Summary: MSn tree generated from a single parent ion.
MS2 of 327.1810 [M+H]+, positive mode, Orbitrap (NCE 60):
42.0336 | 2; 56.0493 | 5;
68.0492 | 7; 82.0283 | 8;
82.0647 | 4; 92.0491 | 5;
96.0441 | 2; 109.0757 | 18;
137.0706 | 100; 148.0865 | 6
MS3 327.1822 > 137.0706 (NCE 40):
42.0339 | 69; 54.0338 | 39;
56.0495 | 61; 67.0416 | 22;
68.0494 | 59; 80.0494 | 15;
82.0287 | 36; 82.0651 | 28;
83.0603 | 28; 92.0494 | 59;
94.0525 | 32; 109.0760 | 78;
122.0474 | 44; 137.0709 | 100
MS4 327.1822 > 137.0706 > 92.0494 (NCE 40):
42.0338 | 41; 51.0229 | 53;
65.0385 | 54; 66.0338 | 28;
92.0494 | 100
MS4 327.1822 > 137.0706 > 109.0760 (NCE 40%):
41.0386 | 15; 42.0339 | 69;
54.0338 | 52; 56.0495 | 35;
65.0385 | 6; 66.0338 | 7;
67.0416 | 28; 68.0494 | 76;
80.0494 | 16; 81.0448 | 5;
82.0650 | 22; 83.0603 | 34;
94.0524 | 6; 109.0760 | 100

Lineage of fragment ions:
C18H23N4O2+ -(C11H14N2O)-> C7H9N2O+ -(CH3NO)-> C6H6N+
C18H23N4O2+ -(C11H14N2O)-> C7H9N2O+ -(CO)-> C6H9N2+
Which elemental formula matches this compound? C18H22N4O2. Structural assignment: CCc1nn(C)cc1C(=O)NC1CCC(=O)NC1c1ccccc1.
